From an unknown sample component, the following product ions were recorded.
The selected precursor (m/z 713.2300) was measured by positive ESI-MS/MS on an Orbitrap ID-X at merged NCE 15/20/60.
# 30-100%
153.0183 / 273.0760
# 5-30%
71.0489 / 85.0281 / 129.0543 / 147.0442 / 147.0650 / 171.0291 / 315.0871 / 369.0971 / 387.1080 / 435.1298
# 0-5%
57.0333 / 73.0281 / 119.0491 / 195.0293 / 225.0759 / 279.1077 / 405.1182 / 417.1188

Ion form [M+H]+; neutral M computed as 713.2300 - 1.0073 = 712.2227.
727 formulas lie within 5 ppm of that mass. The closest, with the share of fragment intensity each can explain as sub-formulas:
C35H33FN8O6S -0.1 ppm, 100%
C33H36N4O14 -0.1 ppm, 100%
C29H32F4N8O9 -0.2 ppm, 100%
C32H40O18 +1.8 ppm, 100%
Parsimony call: C32H40O18 (+1.8 ppm, RDBE 13) beats C33H36N4O14, which covers the fragments equally but needs more heteroatom kinds.
The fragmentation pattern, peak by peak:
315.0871 C17H15O6+, loss of C15H26O12
273.0760 C15H13O5+, loss of C17H28O13
171.0291 C7H7O5+, loss of C25H34O13
153.0183 C7H5O4+, loss of C25H36O14
147.0650 C6H11O4+, loss of C26H30O14
147.0442 C9H7O2+, loss of C23H34O16
129.0543 C6H9O3+, loss of C26H32O15
85.0281 C4H5O2+, loss of C28H36O16
71.0489 C4H7O+, loss of C28H34O17
Suggested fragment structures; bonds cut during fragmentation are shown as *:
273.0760 *Oc1cc(O)c2c(c1)OC(c1ccc(O)cc1)CC2=O
147.0650 *C1OC(C)C(O)C(O)C1O
147.0442 *C(=O)CC(*)c1ccc(O)cc1
85.0281 *C(C)C(O)C(*)O
How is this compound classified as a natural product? Shikimates and Phenylpropanoids / Flavonoids
From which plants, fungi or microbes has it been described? Camellia sinensis
Taken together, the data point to Theaflavanoside II (C32H40O18; CC1OC(OC2C(Oc3cc(O)c4c(c3)OC(c3ccc(O)cc3)CC4=O)OC(COC3OCC(O)C(O)C3O)C(O)C2O)C(O)C(O)C1O).
